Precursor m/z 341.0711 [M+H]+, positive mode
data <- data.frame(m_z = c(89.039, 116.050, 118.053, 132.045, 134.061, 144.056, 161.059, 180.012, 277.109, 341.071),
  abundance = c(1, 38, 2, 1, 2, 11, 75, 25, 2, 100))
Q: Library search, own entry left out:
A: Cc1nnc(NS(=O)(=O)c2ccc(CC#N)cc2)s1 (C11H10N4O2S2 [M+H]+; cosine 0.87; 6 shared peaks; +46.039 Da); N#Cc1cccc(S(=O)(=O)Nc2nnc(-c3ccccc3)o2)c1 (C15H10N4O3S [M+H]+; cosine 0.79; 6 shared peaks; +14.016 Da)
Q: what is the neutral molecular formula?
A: C16H12N4O3S
Q: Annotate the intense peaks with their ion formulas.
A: 180.012 C8H6NO2S+; 144.056 C8H6N3+; 116.050 C8H6N+
Q: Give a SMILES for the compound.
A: Cc1cc(C#N)ccc1S(=O)(=O)Nc1nnc(-c2ccccc2)o1
Q: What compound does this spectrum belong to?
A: 4-cyano-2-methyl-N-(5-phenyl-1,3,4-oxadiazol-2-yl)benzene-1-sulfonamide
Q: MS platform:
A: Bruker timsTOF Pro 2
Q: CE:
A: 20 eV
Q: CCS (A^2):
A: 182.6
